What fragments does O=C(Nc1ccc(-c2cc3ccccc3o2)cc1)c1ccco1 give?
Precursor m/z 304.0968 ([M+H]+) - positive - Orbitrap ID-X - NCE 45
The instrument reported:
95.0124 100 C5H3O2+
165.0698 8 C13H9+
183.0804 21
193.0647 3 C14H9O+
208.0757 28 C14H10NO+
209.0833 5 C14H11NO+
211.0750 6
276.1023 3 C18H14NO2+
